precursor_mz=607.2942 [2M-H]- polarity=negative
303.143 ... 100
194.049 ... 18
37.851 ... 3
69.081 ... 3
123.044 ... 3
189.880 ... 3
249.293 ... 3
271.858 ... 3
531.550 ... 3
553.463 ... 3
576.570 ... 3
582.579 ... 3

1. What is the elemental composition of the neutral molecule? C13H19F3N4O
2. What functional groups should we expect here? amide, secondary amine, pyrazole, trifluoromethyl
3. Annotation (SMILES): O=C(NCCNC1CCCC(C(F)(F)F)C1)c1ccn[nH]1
4. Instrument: Bruker timsTOF Pro 2
5. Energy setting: 60 eV
6. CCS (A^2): 242.6
